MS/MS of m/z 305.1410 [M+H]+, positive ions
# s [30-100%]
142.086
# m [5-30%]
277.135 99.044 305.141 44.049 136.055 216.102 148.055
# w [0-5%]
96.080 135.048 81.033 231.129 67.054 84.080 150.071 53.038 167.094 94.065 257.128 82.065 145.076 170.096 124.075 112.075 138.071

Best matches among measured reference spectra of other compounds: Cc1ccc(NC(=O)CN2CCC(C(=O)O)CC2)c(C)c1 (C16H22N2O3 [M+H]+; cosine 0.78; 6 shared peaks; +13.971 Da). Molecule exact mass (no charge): 304.1336. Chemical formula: C15H17FN4O2. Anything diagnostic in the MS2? 84.080 = tetrahydropyridinium (piperidine type). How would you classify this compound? Organoheterocyclic compounds > Azoles > Triazoles. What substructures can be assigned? carboxylic acid, tertiary amine, benzene ring, piperidine, aryl fluoride. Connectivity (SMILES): O=C(O)C1CCN(Cc2cnnn2-c2ccccc2F)CC1. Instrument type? Orbitrap ID-X. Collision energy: NCE 15/20/60 merged.
